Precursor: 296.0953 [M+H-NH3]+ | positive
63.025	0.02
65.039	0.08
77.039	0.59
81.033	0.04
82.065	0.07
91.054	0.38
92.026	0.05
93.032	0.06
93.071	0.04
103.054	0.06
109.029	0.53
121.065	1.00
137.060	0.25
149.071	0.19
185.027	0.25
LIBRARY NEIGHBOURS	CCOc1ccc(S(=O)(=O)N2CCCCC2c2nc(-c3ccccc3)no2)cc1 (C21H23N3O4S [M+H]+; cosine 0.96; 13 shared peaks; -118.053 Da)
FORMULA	C14H20N2O4S
FRAGMENTS	121.065 C8H9O+, 91.054 C7H7+, 77.039 C6H5+
DIAGNOSTIC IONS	77.039 = phenyl
GROUPS	amide; sulfonamide; benzene ring; piperidine
SMILES	CCOc1ccc(S(=O)(=O)N2CCC(C(N)=O)CC2)cc1
INSTRUMENT	Bruker timsTOF Pro 2
COLLISION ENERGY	40 eV
CCS	162.5
